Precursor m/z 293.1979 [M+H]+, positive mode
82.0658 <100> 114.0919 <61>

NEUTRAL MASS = 292.1899
CANDIDATE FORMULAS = C8H24N10S (0.0 ppm), C15H24N4O2 (+2.4 ppm), C14H29ClN2O2 (-3.9 ppm), C14H28O6 (+7.0 ppm), C8H21FN10O (+7.7 ppm); 10 CHNOPSFCl formulas within 10 ppm
FORMULA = C15H24N4O2
SMILES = COC1CC(C(=O)Nc2cnc(C(C)(C)C)nc2)N(C)C1
NAME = (2S,4S)-N-(2-tert-butylpyrimidin-5-yl)-4-methoxy-1-methylpyrrolidine-2-carboxamide
INSTRUMENT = Bruker timsTOF Pro 2
COLLISION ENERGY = 40 eV
CCS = 181.4
